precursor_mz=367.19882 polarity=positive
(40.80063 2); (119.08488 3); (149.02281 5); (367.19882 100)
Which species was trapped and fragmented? [M+Na]+. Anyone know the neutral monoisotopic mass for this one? 344.2100. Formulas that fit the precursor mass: C18H30F2N2S (-0.5 ppm), C20H28N2O3 (-1.1 ppm), C14H29N6O2P (+1.9 ppm); 15 CHNOPSFCl formulas within 5 ppm. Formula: C20H28N2O3. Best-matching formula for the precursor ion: C20H28N2NaO3+. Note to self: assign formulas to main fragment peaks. 119.08488 C9H11+. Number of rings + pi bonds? 8. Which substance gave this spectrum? 4-[(1-BUTANOYLPIPERIDIN-3-YL)METHOXY]-N-CYCLOPROPYLBENZAMIDE. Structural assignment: CCCC(=O)N1CCCC(COc2ccc(C(=O)NC3CC3)cc2)C1. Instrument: Orbitrap ID-X. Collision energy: 20% (normalized).
